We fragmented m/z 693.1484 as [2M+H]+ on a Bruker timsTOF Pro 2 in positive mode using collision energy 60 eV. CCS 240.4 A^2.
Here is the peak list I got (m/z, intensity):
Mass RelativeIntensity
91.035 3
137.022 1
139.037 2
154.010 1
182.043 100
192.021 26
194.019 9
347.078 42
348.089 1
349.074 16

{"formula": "C15H14ClF3N2O2", "fragments": "192.021 C10H7ClNO+; 182.043 C6H7F3NO2+", "smiles": "Cc1[nH]c2ccc(Cl)cc2c1C(=O)N1CCC(O)(C(F)(F)F)C1"}
